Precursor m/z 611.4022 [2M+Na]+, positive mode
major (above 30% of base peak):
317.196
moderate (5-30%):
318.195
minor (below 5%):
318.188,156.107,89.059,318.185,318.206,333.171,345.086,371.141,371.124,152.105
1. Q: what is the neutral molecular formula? C15H26N4O2
2. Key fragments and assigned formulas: 317.196 C15H26N4NaO2+
3. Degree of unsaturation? 5
4. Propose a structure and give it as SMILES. COCC1CCCN(C(=O)Nc2cnn(CC(C)C)c2)C1
5. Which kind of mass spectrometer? Bruker timsTOF Pro 2
6. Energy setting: 60 eV
7. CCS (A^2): 247.9
